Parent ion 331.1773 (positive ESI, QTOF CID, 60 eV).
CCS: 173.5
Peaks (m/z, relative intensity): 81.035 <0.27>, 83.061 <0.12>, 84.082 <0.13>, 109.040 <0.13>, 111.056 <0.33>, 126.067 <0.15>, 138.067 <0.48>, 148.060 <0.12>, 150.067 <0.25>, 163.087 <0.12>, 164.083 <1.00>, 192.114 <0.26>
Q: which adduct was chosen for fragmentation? [M+H]+. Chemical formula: C17H22N4O3. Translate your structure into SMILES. Cn1ccnc(N2CCCC(NC(=O)CCc3ccoc3)C2)c1=O. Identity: 3-(furan-3-yl)-N-[1-(4-methyl-3-oxo-3,4-dihydropyrazin-2-yl)piperidin-3-yl]propanamide.
